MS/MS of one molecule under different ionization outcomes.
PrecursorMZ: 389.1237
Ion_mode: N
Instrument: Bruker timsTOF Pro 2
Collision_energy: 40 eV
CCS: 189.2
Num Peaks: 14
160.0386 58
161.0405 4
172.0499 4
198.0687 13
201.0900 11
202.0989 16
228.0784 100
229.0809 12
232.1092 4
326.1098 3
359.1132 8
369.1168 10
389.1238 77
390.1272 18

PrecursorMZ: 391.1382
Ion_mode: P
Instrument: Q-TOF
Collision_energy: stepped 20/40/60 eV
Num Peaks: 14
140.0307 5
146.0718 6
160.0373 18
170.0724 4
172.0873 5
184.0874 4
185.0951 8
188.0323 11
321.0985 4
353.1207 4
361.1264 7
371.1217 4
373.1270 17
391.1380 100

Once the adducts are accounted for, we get 390.1310 from 389.1237 as [M-H]-, 390.1309 from 391.1382 as [M+H]+.
formula: C19H17F3N4O2
fragments: from the [M+H]+ precursor, 373.1270 C19H16F3N4O+, 361.1264 C18H16F3N4O+, 188.0323 C8H5F3NO+, 160.0373 C7H5F3N+, 146.0718 C8H8N3+
smiles: Cc1ncc(C(F)(F)F)cc1C(=O)Nc1ccc2[nH]c(C3CCCO3)nc2c1
